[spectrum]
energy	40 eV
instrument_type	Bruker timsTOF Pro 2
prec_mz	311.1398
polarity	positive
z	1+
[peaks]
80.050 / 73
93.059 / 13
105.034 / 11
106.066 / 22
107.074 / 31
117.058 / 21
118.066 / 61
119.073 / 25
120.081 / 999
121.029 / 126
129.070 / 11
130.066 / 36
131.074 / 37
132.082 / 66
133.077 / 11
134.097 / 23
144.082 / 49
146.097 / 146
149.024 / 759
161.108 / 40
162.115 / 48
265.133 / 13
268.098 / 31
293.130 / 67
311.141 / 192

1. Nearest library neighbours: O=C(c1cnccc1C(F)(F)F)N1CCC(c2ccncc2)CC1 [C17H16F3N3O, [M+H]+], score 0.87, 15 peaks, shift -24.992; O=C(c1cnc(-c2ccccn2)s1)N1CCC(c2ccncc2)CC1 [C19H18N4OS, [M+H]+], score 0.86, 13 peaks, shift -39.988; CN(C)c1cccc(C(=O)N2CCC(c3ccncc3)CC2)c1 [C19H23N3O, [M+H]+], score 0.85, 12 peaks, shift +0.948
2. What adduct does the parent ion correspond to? [M+H]+
3. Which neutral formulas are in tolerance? C13H21F3N2OS (-0.5 ppm), C18H18N2O3 (+2.5 ppm), C15H25ClF2S (-2.7 ppm), C10H22N4O5S (+4.6 ppm), C11H15FN8O2 (+7.5 ppm); 39 CHNOPSFCl formulas within 10 ppm
4. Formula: C18H18N2O3
5. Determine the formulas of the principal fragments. 149.024 C8H5O3+; 146.097 C10H12N+; 120.081 C8H10N+
6. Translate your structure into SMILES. c1cc(C(=O)O)ccc1C(=O)N1CCC(c2ccncc2)CC1
